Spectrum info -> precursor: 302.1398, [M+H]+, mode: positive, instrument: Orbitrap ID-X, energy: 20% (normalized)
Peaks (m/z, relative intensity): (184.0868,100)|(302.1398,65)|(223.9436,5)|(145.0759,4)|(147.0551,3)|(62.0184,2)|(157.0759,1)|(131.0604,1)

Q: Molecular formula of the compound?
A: C18H15N5
Q: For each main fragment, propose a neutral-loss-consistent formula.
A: 184.0868 C11H10N3+, 145.0759 C9H9N2+
Q: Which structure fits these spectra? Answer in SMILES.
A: c1ccc2nc(N3CC(n4cnc5ccccc54)C3)cnc2c1
